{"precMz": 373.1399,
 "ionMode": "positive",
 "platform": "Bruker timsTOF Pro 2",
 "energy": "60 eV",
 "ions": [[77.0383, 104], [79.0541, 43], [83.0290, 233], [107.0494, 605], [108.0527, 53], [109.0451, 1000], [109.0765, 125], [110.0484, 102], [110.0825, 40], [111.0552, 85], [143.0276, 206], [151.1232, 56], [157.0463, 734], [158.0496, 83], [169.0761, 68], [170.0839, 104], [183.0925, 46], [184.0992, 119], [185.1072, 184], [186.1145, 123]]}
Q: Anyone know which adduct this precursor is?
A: [M+H]+
Q: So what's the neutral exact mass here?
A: 372.1319
Q: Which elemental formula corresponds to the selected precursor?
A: C17H23F2N2O3S+
Q: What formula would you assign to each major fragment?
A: 157.0463 C8H7F2O+; 143.0276 C5H7N2OS+; 109.0765 C6H9N2+; 109.0451 C7H6F+; 107.0494 C7H7O+
Q: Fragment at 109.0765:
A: C6H9N2+
Q: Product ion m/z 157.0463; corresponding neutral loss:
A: C9H16N2O2S
Q: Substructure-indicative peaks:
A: 77.0383 = phenyl
Q: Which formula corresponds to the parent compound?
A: C17H22F2N2O3S
Q: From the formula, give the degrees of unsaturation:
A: 7
Q: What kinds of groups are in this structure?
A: benzene ring; imidazole
Q: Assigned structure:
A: CCCCn1c(S(=O)(=O)Cc2cccc(OC(F)F)c2)nc(C)c1C
